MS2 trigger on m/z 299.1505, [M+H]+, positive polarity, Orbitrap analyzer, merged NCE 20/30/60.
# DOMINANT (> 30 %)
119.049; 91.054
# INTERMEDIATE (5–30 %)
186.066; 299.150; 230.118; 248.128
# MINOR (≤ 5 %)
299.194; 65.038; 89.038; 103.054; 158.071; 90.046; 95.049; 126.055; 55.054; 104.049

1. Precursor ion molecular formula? C16H19N4O2+
2. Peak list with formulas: 230.118 C14H16NO2+, 186.066 C10H8N3O+, 119.049 C8H7O+, 91.054 C7H7+, 65.038 C5H5+
3. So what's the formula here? C16H18N4O2
4. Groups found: amide; benzene ring; pyrrolidine
5. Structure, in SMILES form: c1(Cn2ccnn2)cccc(C(=O)N2CC3COCC3C2)c1
